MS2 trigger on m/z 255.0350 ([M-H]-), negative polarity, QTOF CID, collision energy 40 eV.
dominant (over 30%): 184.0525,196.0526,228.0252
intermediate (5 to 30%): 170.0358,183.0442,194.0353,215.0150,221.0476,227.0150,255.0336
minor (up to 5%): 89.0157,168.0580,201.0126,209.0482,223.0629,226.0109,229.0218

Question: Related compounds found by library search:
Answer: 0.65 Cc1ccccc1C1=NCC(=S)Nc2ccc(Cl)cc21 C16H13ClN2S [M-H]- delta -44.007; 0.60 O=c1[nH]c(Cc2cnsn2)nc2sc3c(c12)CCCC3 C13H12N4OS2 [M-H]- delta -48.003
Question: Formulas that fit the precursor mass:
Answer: C12H8N4OS (+1.5 ppm), C10H15Cl2FO2 (-4.0 ppm), C8H16O5S2 (-6.4 ppm); 30 CHNOPSFCl formulas within 10 ppm
Question: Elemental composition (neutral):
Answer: C12H8N4OS
Question: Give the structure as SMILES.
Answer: O=c1[nH]c(C=Cc2cncs2)nc2cnccc12
